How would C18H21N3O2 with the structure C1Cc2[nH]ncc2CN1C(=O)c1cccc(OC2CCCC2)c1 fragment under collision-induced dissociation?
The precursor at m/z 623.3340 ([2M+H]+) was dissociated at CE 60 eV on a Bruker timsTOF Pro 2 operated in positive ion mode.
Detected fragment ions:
95.0593 26
121.0289 391
189.0918 999
244.1102 51
CCS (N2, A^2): 249.3
